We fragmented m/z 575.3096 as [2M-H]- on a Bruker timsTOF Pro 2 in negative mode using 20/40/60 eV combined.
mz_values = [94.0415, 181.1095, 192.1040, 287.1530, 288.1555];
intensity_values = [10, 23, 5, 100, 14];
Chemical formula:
C15H20N4O2
What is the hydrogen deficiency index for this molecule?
8
Contained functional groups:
amide; phenol; benzene ring
Please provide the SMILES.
CC(NC(=O)C(C)(C)Cc1ccc(O)cc1)c1nc[nH]n1
